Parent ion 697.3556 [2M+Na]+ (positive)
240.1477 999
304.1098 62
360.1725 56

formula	C17H27N3O2S
fragments	240.1477 C13H19N3Na+
smiles	C=CCN1CCC(Nc2ccc(S(=O)(=O)C(C)(C)C)nc2)CC1
instrument	Bruker timsTOF Pro 2
collision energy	60 eV
ccs	275.2
